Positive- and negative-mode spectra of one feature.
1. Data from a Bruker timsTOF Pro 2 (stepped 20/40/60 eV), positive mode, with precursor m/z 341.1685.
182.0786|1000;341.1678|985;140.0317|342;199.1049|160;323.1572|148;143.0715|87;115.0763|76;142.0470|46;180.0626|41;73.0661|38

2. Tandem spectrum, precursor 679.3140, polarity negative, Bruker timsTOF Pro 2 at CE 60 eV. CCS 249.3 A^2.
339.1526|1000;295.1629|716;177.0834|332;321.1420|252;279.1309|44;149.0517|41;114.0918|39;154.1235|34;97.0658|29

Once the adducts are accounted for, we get 340.1612 from 341.1685 as [M+H]+, 340.1606 from 679.3140 as [2M-H]-.
Q: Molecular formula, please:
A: C17H22F2N2O3
Q: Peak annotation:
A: from the [2M-H]- precursor, 339.1526 C17H21F2N2O3-; 321.1420 C17H19F2N2O2-; 295.1629 C16H21F2N2O-; 177.0834 C10H10FN2-; 149.0517 C8H6FN2-
Q: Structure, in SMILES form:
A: CC(C)(CC(=O)O)CC(=O)NC1CCN(c2ccc(F)cc2F)C1
